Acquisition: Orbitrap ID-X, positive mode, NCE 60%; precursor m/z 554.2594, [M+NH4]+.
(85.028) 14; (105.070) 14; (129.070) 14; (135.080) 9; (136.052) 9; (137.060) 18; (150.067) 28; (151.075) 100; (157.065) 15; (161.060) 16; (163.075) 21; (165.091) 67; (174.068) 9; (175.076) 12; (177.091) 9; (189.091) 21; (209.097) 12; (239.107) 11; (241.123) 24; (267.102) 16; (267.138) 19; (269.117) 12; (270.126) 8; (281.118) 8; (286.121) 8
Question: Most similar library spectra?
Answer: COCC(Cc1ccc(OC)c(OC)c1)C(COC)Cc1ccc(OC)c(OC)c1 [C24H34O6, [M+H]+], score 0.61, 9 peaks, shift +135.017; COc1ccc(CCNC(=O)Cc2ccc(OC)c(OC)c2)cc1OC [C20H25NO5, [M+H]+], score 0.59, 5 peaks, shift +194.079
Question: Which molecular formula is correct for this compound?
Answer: C27H36O11
Question: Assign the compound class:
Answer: Phenylpropanoids and polyketides / 2-arylbenzofuran flavonoids
Question: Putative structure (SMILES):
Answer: COc1ccc(C2Oc3c(OC)cc(CCCO)cc3C2COC2OC(CO)C(O)C(O)C2O)cc1OC
